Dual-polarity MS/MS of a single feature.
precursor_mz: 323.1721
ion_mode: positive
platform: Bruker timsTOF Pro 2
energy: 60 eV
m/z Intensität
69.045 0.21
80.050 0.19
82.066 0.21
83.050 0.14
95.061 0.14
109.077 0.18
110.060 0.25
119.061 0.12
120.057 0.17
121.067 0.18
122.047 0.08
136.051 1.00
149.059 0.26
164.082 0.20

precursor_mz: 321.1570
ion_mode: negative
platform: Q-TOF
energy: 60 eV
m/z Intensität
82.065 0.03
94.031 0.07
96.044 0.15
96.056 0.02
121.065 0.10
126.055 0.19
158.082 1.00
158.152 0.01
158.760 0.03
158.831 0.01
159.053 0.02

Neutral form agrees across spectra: 322.1648 from 323.1721 as [M+H]+, 322.1643 from 321.1570 as [M-H]-.
Q: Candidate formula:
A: C15H22N4O4
Q: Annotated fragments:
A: from the [M-H]- precursor, 158.082 C7H12NO3-; 126.055 C6H8NO2-; 96.044 C5H6NO-; 94.031 C5H4NO-; 82.065 C5H8N-
Q: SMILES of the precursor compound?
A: COCC1(C(=O)O)CCN(C(=O)Nc2cn(C)nc2C2CC2)C1
